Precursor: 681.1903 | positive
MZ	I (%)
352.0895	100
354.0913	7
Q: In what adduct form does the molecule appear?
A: [2M+Na]+
Q: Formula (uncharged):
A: C17H16FN3OS
Q: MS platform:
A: Bruker timsTOF Pro 2
Q: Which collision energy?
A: 20 eV
Q: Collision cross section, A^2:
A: 250.6
